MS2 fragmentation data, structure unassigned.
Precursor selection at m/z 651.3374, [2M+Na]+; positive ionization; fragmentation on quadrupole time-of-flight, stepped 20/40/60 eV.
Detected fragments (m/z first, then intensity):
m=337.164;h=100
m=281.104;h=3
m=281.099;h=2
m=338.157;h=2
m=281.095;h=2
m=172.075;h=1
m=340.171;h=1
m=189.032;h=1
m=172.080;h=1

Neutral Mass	314.1743
Formula	C17H22N4O2
Groups	alcohol, urea, benzene ring, pyrazole
Name	3-(1-tert-butyl-1H-pyrazol-5-yl)-1-(2-hydroxy-2,3-dihydro-1H-inden-1-yl)urea
Smiles	CC(C)(C)n1nccc1NC(=O)NC1c2ccccc2CC1O
